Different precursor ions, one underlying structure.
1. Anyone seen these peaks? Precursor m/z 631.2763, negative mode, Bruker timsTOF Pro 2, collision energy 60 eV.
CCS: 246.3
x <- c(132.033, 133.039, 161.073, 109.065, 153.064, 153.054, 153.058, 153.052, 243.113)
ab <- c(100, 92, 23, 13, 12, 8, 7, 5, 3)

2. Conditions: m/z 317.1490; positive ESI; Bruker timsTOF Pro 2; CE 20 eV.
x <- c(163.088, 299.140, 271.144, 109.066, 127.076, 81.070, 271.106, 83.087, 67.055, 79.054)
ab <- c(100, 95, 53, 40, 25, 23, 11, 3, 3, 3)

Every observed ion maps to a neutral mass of 316.1418 from 631.2763 as [2M-H]-; 316.1417 from 317.1490 as [M+H]+.
1. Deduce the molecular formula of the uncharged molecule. C17H20N2O4
2. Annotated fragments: from the [2M-H]- precursor, 161.073 C9H9N2O-; 153.054 C8H9O3-; 133.039 C7H5N2O-; 132.033 C7H4N2O-; 109.065 C7H9O-
3. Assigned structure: CCOc1ccc(C#N)cc1NC(=O)CC1(C(=O)O)CCCC1
